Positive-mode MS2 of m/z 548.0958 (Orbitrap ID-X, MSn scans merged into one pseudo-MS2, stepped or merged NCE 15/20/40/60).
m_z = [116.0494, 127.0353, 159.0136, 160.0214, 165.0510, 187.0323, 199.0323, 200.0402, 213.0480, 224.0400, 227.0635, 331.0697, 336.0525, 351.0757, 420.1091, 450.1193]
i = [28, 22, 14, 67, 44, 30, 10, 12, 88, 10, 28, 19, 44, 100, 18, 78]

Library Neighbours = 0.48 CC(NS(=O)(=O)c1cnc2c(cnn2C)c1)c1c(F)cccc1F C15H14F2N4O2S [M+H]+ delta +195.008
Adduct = [M+H]+
Candidate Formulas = C19H26Cl2F6NO4P (+0.8 ppm), C23H20F2N5O5PS (-1.0 ppm), C16H19Cl2F4N9O4 (+2.2 ppm), C21H27Cl2F4N3OS2 (-4.3 ppm), C13H23F5N7O5PS2 (+4.6 ppm); 326 CHNOPSFCl formulas within 5 ppm
Formula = C23H20F2N5O5PS
Fragments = 450.1193 C23H18F2N5OS+, 213.0480 C12H9N2S+, 160.0214 C9H6NS+
Smiles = CC(c1nc(-c2ccc(C#N)cc2)cs1)C(Cn1cncn1)(OCOP(=O)(O)O)c1ccc(F)cc1F
Name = Fosravuconazole
